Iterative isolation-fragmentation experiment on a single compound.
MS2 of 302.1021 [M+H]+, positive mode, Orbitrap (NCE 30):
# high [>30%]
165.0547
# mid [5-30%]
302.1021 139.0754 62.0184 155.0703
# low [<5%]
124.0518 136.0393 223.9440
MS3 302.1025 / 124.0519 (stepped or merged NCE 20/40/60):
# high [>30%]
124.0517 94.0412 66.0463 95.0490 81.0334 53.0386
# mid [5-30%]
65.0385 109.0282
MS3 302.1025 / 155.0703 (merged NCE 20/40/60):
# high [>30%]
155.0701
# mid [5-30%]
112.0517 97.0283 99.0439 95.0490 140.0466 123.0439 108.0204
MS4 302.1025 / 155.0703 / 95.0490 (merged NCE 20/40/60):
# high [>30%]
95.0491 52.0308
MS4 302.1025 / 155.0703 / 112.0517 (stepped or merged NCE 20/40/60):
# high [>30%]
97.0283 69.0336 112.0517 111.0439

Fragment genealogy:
C16H16NO5+, minus C9H8NO3 gives C7H8O2+
- What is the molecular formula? C16H15NO5
- Structure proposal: COc1cc(OC)cc(C(=O)Nc2ccc3c(c2)OCO3)c1
